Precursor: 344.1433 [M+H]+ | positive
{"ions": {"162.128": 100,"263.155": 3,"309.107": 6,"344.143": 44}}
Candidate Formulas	C14H24ClF2NO4 (-0.5 ppm), C18H21N3O2S (+1.7 ppm), C19H22NO3P (+6.7 ppm); 59 CHNOPSFCl formulas within 10 ppm
Formula	C18H21N3O2S
Fragments	309.107 C18H17N2OS+, 263.155 C18H19N2+, 162.128 C11H16N+
Smiles	CC(C)c1cccc(N(C)CC2=Nc3ccccc3S(=O)(=O)N2)c1
Instrument	Bruker timsTOF Pro 2
Collision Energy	20 eV
Ccs	187.3
